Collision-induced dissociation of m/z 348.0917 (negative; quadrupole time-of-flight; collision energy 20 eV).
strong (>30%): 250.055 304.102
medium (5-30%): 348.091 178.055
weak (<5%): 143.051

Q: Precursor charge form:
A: [M-H]-
Q: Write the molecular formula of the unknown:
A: C17H19NO5S
Q: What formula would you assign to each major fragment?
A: 304.102 C16H18NO3S-; 250.055 C12H12NO3S-; 178.055 C6H12NO3S-
Q: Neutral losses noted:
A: CO2 (carbon dioxide) to 304.102
Q: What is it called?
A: 3-[(2-cyclobutoxyethyl)sulfamoyl]naphthalene-1-carboxylic acid
Q: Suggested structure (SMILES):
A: O=C(O)c1cc(S(=O)(=O)NCCOC2CCC2)cc2ccccc12
